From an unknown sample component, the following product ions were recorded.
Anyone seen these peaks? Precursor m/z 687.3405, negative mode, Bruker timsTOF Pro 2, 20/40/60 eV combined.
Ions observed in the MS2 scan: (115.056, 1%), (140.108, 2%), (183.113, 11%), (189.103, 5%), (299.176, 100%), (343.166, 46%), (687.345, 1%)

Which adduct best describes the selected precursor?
[2M-H]-
What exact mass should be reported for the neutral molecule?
344.1736
What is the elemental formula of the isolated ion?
C38H47N4O8-
Fragment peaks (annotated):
343.166 C19H23N2O4-; 299.176 C18H23N2O2-; 189.103 C11H13N2O-; 183.113 C9H15N2O2-
What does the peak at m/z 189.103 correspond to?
C11H13N2O-
Composition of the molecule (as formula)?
C19H24N2O4
Unsaturation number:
9
Groups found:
carboxylic acid, amide, lactam, benzene ring
Annotated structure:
O=C(CN1CCCCCCC1=O)NC1CC(C(=O)O)c2ccccc21
